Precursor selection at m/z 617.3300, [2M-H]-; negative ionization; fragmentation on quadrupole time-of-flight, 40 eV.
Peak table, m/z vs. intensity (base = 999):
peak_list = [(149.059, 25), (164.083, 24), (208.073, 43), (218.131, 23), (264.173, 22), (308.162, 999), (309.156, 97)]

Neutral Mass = 309.1689
Formula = C15H23N3O4
Groups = carboxylic acid, amide, pyrazole
Smiles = CCOC1CC(NC(=O)c2cn(C)nc2C)(C(=O)O)C1(C)C
Name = 1-(1,3-dimethyl-1H-pyrazole-4-amido)-3-ethoxy-2,2-dimethylcyclobutane-1-carboxylic acid
